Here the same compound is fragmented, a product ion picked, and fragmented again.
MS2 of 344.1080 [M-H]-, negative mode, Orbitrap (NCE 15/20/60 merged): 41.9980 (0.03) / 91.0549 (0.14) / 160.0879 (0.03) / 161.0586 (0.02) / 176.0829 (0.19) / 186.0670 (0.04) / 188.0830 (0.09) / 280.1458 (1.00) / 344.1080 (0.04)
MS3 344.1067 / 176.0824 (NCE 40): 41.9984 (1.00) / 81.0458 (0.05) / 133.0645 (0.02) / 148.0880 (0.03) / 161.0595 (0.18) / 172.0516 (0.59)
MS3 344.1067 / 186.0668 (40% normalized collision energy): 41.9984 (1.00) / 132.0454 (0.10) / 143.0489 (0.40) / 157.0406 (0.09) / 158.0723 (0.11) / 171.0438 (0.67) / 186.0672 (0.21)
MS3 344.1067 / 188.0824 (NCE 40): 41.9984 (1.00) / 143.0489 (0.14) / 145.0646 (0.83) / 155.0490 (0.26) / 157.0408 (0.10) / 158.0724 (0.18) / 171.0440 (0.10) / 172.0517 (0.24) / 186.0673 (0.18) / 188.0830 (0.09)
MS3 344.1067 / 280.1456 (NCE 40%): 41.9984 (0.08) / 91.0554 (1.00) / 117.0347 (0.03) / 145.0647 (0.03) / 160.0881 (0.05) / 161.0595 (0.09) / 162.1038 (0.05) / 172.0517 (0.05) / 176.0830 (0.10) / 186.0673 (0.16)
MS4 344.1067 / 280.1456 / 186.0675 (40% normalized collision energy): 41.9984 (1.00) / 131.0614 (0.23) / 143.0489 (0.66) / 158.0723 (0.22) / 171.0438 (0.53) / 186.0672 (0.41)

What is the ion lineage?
C17H18N3O3S-, minus C7H8O2S gives C10H10N3O-
C17H18N3O3S-, minus O2S gives C17H18N3O-
Molecular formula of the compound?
C17H19N3O3S
Structure, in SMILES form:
Cc1cc2c(cc1NC(=O)Cc1ccccc1)N(C)S(=O)(=O)N2C
